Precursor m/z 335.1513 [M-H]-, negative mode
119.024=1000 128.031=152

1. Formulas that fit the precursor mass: C19H20N4O2 (-0.1 ppm), C11H24N6O4S (+1.8 ppm), C14H23F3N4S (-2.9 ppm); 22 CHNOPSFCl formulas within 5 ppm
2. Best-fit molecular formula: C19H20N4O2
3. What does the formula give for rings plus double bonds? 12
4. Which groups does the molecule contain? nitrile, urea, benzene ring, pyridine, piperidine
5. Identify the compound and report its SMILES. Cc1cccc(NC(=O)N2CCC(Oc3ncccc3C#N)CC2)c1
6. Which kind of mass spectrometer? Orbitrap ID-X
7. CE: 60% (normalized)
